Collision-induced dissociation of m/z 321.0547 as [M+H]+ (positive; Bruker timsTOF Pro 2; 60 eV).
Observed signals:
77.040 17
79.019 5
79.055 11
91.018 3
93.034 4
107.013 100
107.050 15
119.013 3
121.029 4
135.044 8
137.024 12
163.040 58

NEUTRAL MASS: 320.0467
PRECURSOR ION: C14H13N2O5S+
DIAGNOSTIC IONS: 77.040 = phenyl
FORMULA: C14H12N2O5S
SMILES: O=C(O)c1csc(CNC(=O)c2cccc3c2OCCO3)n1
NAME: 2-{[(2,3-dihydro-1,4-benzodioxin-5-yl)formamido]methyl}-1,3-thiazole-4-carboxylic acid
